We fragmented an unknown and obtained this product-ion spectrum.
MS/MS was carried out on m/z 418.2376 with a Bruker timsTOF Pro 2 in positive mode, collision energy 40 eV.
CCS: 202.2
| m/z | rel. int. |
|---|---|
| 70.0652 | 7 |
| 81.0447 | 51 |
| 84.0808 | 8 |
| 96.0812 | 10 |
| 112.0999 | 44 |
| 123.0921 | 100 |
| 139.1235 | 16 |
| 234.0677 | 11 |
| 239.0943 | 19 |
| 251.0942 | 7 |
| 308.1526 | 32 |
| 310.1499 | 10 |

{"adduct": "[M+H]+", "formula": "C22H32ClN5O", "smiles": "Cc1ccc(Cl)cc1NC(=O)C(C)N1CCCN(Cc2nccn2C(C)C)CC1"}
